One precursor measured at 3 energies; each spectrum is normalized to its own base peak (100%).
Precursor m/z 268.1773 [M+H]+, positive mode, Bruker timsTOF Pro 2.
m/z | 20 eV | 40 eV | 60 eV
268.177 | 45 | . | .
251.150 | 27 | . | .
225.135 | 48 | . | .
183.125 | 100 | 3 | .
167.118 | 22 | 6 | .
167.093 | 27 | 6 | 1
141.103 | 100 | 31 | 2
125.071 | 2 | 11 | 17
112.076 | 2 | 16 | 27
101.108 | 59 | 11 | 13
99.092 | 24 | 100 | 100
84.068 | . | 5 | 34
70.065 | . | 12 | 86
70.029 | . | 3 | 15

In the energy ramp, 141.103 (C7H13N2O+) starts as the base peak and 99.092 (C5H11N2+) ends as it.
Fragments: 251.150 C12H19N4O2+, 225.135 C10H17N4O2+, 183.125 C8H15N4O+, 167.118 C9H15N2O+, 167.093 C7H11N4O+, 141.103 C7H13N2O+, 125.071 C6H9N2O+, 112.076 C6H10NO+
Formula: C12H21N5O2
Smiles: N1(Cc2noc(C)n2)CCN(C(=O)CC(C)N)CC1
